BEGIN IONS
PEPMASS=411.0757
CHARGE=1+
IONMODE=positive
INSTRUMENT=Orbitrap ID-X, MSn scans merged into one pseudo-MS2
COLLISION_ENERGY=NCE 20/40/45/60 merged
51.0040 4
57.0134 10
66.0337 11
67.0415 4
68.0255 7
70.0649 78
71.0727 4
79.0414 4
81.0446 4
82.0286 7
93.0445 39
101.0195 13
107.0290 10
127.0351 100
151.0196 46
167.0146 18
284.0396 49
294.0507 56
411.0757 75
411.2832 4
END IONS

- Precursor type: [M+H]+
- Deduce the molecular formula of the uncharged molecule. C17H16F2N4O2S2
- Major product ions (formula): 284.0396 C10H12N4O2S2+, 127.0351 C7H5F2+, 70.0649 C4H8N+
- Signature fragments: 70.0649 = pyrrolinium (proline/pyrrolidine immonium)
- In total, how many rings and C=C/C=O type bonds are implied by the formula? 11
- Output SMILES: O=S(=O)(c1cccn2c(SCc3cc(F)cc(F)c3)nnc12)N1CCCC1
- Any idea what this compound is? 1-[(3-{[(3,5-DIFLUOROPHENYL)METHYL]SULFANYL}-[1,2,4]TRIAZOLO[4,3-A]PYRIDIN-8-YL)SULFONYL]PYRROLIDINE
